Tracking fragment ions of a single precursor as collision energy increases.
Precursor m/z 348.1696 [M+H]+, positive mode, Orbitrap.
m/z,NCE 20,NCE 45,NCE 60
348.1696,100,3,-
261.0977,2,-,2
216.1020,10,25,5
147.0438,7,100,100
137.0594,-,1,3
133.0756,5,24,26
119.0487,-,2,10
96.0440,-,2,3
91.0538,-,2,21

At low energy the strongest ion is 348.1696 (C21H22N3O2+), but at high energy 147.0438 (C9H7O2+) outgrows it.
fragments	216.1020 C13H14NO2+, 147.0438 C9H7O2+, 133.0756 C8H9N2+, 91.0538 C7H7+
formula	C21H21N3O2
smiles	CC(=O)c1ccc(C(=O)N2CCC(n3c(C)nc4ccccc43)C2)cc1
